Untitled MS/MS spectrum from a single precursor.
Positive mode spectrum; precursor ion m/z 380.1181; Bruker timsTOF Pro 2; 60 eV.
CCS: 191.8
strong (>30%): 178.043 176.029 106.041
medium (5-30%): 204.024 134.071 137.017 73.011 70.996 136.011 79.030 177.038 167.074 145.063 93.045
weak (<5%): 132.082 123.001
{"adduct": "[M+H]+", "precursor_ion": "C19H18N5O2S+", "formula": "C19H17N5O2S", "rdbe": "14", "smiles": "c1ccnc(-c2nc(C)c(C(=O)Nc3ccc4c(c3)CCCC(=O)N4)s2)n1"}
